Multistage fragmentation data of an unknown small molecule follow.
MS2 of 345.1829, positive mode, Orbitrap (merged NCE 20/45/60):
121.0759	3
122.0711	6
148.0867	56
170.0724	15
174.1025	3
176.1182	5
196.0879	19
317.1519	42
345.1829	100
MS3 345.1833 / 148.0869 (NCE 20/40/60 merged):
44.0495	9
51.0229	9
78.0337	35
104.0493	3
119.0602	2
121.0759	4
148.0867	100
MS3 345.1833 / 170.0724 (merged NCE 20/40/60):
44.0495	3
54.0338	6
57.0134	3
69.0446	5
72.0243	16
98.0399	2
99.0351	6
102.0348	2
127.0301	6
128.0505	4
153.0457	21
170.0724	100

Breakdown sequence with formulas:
C17H22FN6O+, minus C9H12FN3O gives C8H10N3+
C17H22FN6O+, minus C10H13N3 gives C7H9FN3O+
- Which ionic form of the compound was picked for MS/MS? [M+H]+
- Which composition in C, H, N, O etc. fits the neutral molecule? C17H21FN6O
- Tentative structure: Cc1nc(N2CCN(c3cc(C4CCC4)ncn3)CC2)[nH]c(=O)c1F
